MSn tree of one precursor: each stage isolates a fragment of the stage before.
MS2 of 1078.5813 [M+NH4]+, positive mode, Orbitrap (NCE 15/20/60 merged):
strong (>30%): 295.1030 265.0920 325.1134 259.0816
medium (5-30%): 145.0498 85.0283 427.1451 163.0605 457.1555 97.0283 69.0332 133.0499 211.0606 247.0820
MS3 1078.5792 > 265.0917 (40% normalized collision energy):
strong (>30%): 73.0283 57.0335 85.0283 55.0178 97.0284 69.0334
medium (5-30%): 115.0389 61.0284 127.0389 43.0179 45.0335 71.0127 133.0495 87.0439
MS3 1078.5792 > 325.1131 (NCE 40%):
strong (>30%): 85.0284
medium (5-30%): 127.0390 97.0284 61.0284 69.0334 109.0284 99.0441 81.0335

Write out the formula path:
C52H88NO22+ -(C42H71NO14)-> C10H17O8+
C52H88NO22+ -(C40H67NO12)-> C12H21O10+
Formula	C52H84O22
Class	Prenol lipids / Terpene glycosides
Np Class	Terpenoids; Triterpenoids; Oleanane triterpenoids
Smiles	C1(O)CC2(C)C(=CCC3C4(C)CCC(OC5OC(COC6OCC(O)C(O)C6OC6OCC(O)C(O)C6O)C(O)C(O)C5OC5OC(CO)C(O)C(O)C5O)C(C)(C)C4CCC32C)C2CC(C)(C)CCC12C(=O)O
Reported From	Pithecellobium dulce, Albizia inundata
